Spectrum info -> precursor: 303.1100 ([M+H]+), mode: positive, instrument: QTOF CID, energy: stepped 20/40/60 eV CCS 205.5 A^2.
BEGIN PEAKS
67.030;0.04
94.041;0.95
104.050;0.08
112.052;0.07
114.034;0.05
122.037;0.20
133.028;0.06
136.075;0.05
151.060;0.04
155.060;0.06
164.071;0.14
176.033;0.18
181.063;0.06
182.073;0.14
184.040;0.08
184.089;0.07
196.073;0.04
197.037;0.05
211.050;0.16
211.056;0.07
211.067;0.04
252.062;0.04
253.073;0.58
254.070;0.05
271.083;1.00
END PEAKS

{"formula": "C14H14N4O4", "smiles": "COCc1cc(NC(=O)c2nccnc2N)cc(C(=O)O)c1"}
